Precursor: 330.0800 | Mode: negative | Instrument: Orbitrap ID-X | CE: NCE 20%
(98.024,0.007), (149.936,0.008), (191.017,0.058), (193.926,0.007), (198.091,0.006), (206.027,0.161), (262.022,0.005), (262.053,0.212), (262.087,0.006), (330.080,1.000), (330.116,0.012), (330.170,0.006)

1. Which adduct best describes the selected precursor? [M-H]-
2. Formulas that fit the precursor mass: C15H19F2NOS2 (-1.0 ppm), C18H10FN5O (+1.0 ppm), C17H17NO4S (-1.7 ppm), C21H9N5 (+4.5 ppm); 35 CHNOPSFCl formulas within 5 ppm
3. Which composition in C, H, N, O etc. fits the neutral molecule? C17H17NO4S
4. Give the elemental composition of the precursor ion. C17H16NO4S-
5. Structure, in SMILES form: N(CC(C)(O)c1ccco1)S(=O)(=O)c1cccc2ccccc12
